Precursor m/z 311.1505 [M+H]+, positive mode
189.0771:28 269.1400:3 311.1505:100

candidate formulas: C9H20ClFN8O (-0.1 ppm), C17H18N4O2 (+0.8 ppm), C11H24Cl2N6 (-2.3 ppm); 16 CHNOPSFCl formulas within 5 ppm
formula: C17H18N4O2
fragments: 189.0771 C9H9N4O+
groups: ketone, benzene ring
smiles: CCOc1ccc(C2C3=C(CCCC3=O)Nc3ncnn32)cc1
name: 9-(4-ethoxyphenyl)-5,6,7,9-tetrahydro[1,2,4]triazolo[5,1-b]quinazolin-8(4H)-one
instrument: Orbitrap ID-X
collision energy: 20% (normalized)
